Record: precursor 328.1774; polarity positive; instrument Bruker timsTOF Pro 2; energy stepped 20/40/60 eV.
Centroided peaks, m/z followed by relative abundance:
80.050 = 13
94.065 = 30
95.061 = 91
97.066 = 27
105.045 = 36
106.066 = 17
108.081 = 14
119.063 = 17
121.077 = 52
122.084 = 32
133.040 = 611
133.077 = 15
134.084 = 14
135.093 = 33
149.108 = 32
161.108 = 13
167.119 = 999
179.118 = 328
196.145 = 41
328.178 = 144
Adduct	[M+H]+
Formula	C17H21N5O2
Smiles	Cc1[nH]c(C#N)cc1C(=O)NCC1CCCOC1c1ccnn1C
Name	5-cyano-2-methyl-N-{[(2R,3S)-2-(1-methyl-1H-pyrazol-5-yl)oxan-3-yl]methyl}-1H-pyrrole-3-carboxamide
